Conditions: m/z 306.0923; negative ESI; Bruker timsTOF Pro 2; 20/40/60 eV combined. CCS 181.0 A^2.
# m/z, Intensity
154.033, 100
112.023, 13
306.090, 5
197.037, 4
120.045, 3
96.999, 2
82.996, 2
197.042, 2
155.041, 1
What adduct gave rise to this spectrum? [M-H]-. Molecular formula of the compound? C14H17N3O3S. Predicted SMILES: CC(=O)NCc1ccc(C(=O)NCc2c(C)noc2C)s1.
